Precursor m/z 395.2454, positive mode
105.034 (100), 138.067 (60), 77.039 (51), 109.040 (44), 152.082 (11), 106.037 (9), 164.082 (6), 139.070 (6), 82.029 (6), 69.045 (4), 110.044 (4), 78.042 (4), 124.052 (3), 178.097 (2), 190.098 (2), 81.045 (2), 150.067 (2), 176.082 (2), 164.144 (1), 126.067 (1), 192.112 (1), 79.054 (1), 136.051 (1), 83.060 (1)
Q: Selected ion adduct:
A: [M+H]+
Q: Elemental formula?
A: C23H30N4O2
Q: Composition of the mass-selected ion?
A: C23H31N4O2+
Q: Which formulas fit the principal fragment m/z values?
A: 138.067 C6H8N3O+, 105.034 C7H5O+, 77.039 C6H5+
Q: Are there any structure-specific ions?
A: 105.034 = benzoyl; 77.039 = phenyl
Q: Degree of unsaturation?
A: 11
Q: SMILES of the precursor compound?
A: COc1ccnc(N2CCC(C3CCCCCN3C(=O)c3ccccc3)CC2)n1
Q: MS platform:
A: Bruker timsTOF Pro 2
Q: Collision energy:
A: 60 eV
Q: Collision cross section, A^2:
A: 193.7
